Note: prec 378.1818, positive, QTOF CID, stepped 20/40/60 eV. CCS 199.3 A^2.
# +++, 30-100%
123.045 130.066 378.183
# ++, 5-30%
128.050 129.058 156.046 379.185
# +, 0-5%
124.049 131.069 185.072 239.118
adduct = [M+H]+
neutral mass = 377.1739
precursor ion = C22H24N3O3+
fragments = 130.066 C9H8N+; 128.050 C9H6N+; 123.045 C7H7O2+
formula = C22H23N3O3
rdbe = 13
groups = amide, benzene ring, pyridine, piperidine, furan
smiles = Cc1cc(C(=O)NC2CCN(C(=O)c3ccnc4ccccc34)CC2)c(C)o1
